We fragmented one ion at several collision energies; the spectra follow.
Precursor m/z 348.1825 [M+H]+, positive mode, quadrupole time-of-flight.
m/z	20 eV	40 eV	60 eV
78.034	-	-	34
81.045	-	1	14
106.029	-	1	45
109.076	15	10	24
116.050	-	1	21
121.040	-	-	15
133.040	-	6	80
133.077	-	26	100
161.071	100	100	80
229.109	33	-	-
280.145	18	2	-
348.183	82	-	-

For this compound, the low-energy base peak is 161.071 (C9H9N2O+) and the high-energy base peak is 133.077 (C8H9N2+).
{"fragments": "280.145 C17H18N3O+; 229.109 C12H13N4O+; 161.071 C9H9N2O+; 133.077 C8H9N2+; 133.040 C7H5N2O+; 121.040 C6H5N2O+; 116.050 C8H6N+; 109.076 C6H9N2+", "formula": "C20H21N5O", "smiles": "O=C(c1cccnc1NCCCn1cccn1)N1CCc2ccccc21", "name": "3-(2,3-dihydro-1H-indole-1-carbonyl)-N-[3-(1H-pyrazol-1-yl)propyl]pyridin-2-amine"}
